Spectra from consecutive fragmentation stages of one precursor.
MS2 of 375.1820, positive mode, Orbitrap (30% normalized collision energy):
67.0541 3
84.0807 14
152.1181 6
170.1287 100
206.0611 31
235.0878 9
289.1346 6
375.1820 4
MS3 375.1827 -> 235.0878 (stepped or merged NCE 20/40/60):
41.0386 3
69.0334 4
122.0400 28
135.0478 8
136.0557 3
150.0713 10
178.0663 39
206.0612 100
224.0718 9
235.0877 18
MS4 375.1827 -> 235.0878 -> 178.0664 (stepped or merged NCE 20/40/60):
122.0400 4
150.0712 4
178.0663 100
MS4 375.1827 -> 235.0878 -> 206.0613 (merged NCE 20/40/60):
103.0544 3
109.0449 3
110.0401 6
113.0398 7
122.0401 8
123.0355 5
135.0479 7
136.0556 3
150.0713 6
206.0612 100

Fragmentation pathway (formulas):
C19H24FN4O3+ -(C7H12N2O)-> C12H12FN2O2+ -(C2H3NO)-> C10H9FNO+
C19H24FN4O3+ -(C7H12N2O)-> C12H12FN2O2+ -(CH3N)-> C11H9FNO2+
- Which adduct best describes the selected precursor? [M+H]+
- What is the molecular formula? C19H23FN4O3
- Output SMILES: O=C(C1CCN(c2ccc(F)cc2)C1=O)N1CCC(N2CCNC2=O)CC1
